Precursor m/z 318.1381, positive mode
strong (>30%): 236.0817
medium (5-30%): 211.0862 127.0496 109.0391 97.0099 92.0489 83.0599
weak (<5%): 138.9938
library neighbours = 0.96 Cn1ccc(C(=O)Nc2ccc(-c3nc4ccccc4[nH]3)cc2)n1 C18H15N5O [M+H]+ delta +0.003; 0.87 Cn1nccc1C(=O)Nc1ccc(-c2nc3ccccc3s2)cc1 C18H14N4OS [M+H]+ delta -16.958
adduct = [M+H]+
candidate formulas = C14H21ClFN3O2 (+0.6 ppm), C15H19N5OS (-0.7 ppm), C13H21FN3O3P (+1.2 ppm), C12H26ClFNO3P (-4.6 ppm); 20 CHNOPSFCl formulas within 5 ppm
formula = C15H19N5OS
smiles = c1nnc(N2CCC(COc3ccc(C4CC4)nn3)CC2)s1
instrument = Orbitrap ID-X
collision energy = NCE 60%
